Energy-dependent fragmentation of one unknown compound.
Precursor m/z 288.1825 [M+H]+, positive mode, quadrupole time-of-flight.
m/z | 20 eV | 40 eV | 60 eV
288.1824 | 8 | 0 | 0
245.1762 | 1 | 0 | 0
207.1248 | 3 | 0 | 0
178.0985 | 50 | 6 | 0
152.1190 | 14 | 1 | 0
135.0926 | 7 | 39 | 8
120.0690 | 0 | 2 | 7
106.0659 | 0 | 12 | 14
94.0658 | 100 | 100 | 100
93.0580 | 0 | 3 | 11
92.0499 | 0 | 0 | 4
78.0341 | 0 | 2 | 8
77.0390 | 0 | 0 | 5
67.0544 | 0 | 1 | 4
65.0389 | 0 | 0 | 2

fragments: 178.0985 C9H12N3O+, 152.1190 C8H14N3+, 135.0926 C8H11N2+, 106.0659 C7H8N+, 94.0658 C6H8N+, 93.0580 C6H7N+
formula: C15H21N5O
smiles: c1c(CNC(=O)NCc2cccc(N(C)C)n2)ccn1C
